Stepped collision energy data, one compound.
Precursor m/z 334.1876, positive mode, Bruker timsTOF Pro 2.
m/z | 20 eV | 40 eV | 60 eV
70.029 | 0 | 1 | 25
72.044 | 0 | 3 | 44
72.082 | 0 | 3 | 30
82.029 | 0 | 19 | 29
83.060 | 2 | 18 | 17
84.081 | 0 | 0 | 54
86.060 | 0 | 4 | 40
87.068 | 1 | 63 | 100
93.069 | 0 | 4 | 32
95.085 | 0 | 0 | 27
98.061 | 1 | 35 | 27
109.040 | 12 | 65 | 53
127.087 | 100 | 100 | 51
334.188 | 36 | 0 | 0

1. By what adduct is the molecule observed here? [M+H]+
2. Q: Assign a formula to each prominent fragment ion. 127.087 C6H11N2O+; 109.040 C5H5N2O+; 98.061 C5H8NO+; 84.081 C5H10N+; 83.060 C4H7N2+; 82.029 C4H4NO+; 72.082 C4H10N+; 70.029 C3H4NO+
3. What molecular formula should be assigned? C16H23N5O3
4. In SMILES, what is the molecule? CC(C)C(NC(=O)c1cc(CN(C)C)on1)c1nc(C2CC2)no1
